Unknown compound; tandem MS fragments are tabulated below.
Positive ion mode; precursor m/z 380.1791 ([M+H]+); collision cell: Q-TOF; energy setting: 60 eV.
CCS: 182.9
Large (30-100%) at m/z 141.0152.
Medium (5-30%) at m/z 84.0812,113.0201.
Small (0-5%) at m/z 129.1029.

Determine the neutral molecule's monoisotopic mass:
379.1707
Formula, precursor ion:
C19H24F2N3O3+
Main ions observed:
141.0152 C7H3F2O+; 113.0201 C6H3F2+; 84.0812 C5H10N+
Calculated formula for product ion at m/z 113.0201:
C6H3F2+
What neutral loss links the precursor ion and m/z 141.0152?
C12H21N3O2
Do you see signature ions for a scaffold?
84.0812 = tetrahydropyridinium (piperidine type)
Chemical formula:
C19H23F2N3O3
Sum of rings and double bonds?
9
Which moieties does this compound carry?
amide, lactam, benzene ring, piperidine, aryl fluoride
Please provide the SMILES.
C1(NC(=O)C2CCN(C(=O)c3ccc(F)cc3F)CC2)CCCCNC1=O
